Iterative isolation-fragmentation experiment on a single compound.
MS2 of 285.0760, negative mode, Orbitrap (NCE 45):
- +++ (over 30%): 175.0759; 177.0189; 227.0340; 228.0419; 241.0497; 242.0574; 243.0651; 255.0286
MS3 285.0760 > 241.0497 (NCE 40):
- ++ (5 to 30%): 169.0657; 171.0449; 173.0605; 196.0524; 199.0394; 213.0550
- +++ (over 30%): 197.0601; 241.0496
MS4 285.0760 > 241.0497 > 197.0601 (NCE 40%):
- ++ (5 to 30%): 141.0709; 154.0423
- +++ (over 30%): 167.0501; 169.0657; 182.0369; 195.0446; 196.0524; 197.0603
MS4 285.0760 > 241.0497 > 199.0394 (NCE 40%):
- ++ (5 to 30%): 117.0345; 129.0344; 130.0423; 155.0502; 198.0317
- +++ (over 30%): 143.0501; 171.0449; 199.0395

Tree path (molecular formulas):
C16H13O5- -(C2H4O)-> C14H9O4- -(CO2)-> C13H9O2-
C16H13O5- -(C2H4O)-> C14H9O4- -(C2H2O)-> C12H7O3-
Adduct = [M-H]-
Formula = C16H14O5
Class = Neoflavans
Np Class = Shikimates and Phenylpropanoids > Flavonoids > Neoflavonoids
Smiles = c1cc(OC)ccc1C1CC(=O)Oc2cc(O)cc(O)c21
Name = (4R)-5,7-dihydroxy-4-(4-methoxyphenyl)-3,4-dihydro-2H-1-benzopyran-2-one
Reported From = Persicaria perfoliata
